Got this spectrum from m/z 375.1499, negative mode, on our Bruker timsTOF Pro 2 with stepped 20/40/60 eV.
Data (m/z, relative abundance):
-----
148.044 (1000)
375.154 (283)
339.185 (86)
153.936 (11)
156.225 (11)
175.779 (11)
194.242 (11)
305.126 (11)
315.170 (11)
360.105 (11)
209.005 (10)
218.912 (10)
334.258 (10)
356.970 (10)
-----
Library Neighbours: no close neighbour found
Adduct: [M-H]-
Candidate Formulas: C18H24N4O3S (+0.7 ppm), C14H20N10OS (+7.8 ppm), C22H26ClFO2 (-8.9 ppm); 97 CHNOPSFCl formulas within 10 ppm
Formula: C18H24N4O3S
Smiles: C1CCN(C(=O)c2cccc3nccn23)CC1S(=O)(=O)NC1CCCC1
